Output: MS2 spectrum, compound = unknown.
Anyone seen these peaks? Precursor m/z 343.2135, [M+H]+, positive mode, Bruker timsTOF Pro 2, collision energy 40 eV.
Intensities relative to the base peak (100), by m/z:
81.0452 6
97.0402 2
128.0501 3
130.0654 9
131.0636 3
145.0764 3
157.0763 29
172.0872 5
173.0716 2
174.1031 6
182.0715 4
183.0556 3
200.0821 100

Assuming [M+H]+, subtracting the adduct gives 343.2135 - 1.0073 = 342.2062 Da for the neutral.
Searched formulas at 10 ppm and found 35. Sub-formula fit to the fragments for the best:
C10H28FN8O2P +1.6 ppm, 70%
C19H26N4O2 +1.9 ppm, 98%
C9H24F2N10O2 +3.1 ppm, 84%
C12H31FN6S2 +7.8 ppm, 57%
The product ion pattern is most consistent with C19H26N4O2 (mass error +1.9 ppm, RDBE 9).
Subformula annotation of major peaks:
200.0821 C11H10N3O+, loss of C8H17NO
182.0715 C11H8N3+, loss of C8H19NO2
174.1031 C10H12N3+, loss of C9H15NO2
172.0872 C10H10N3+, loss of C9H17NO2
157.0763 C10H9N2+, loss of C9H18N2O2
128.0501 C9H6N+, loss of C10H21N3O2
81.0452 C4H5N2+, loss of C15H22N2O2
Substructures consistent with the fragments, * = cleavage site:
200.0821 *C(=O)Nc1cn(-c2ccccc2)nc1C
174.1031 *Nc1cn(-c2ccccc2)nc1C
172.0872 *Nc1cn(-c2ccccc2)nc1C
157.0763 *c1cn(-c2ccccc2)nc1C
The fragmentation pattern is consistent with Cc1nn(-c2ccccc2)cc1NC(=O)NC1CC(C)(C)OC1(C)C, formula C19H26N4O2.
